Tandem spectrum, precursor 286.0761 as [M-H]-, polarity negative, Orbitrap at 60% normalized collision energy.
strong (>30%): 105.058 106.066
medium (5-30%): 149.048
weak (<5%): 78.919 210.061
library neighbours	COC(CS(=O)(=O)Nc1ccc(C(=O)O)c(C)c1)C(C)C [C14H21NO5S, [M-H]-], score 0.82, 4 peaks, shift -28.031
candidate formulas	C8H13F4N5S (+2.1 ppm), C12H17NO5S (+2.2 ppm), C7H12F3N5O4 (-2.7 ppm), C15H14ClN3O (+2.9 ppm); 15 CHNOPSFCl formulas within 5 ppm
formula	C12H17NO5S
name	4-(2-methoxypropanesulfonamido)-2-methylbenzoic acid
smiles	COC(C)CS(=O)(=O)Nc1ccc(C(=O)O)c(C)c1
